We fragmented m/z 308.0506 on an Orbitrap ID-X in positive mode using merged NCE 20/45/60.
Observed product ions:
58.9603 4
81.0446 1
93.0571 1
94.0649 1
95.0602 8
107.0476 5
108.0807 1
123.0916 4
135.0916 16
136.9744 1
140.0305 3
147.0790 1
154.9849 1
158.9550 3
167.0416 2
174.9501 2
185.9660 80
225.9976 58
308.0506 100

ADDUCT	[M+H]+
FORMULA	C12H14BrN5
SMILES	Cc1cnn(CC2CN(c3ncc(Br)cn3)C2)c1
NAME	5-bromo-2-{3-[(4-methyl-1H-pyrazol-1-yl)methyl]azetidin-1-yl}pyrimidine
